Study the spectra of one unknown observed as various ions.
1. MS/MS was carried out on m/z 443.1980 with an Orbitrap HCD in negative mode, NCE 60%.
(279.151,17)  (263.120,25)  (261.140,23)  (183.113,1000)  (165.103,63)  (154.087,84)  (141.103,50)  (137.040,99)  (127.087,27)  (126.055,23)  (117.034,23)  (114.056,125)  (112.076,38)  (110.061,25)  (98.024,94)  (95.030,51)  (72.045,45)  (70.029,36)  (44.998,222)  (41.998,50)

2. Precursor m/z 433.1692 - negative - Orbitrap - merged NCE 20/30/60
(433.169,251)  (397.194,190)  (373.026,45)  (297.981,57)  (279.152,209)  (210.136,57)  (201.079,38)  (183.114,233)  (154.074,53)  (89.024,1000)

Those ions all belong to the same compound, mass 398.1998 from 443.1980 as [M+HCOO]-, 398.1998 from 433.1692 as [M+Cl]-.
{"formula": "C23H27FN2O3", "fragments": "from the [M+HCOO]- precursor, 183.113 C9H15N2O2-, 165.103 C9H13N2O-, 154.087 C8H12NO2-, 114.056 C5H8NO2-, 98.024 C4H4NO2-", "smiles": "CC(O)(CNC(=O)C1CCCN(C(=O)Cc2ccccc2)C1)c1ccc(F)cc1"}
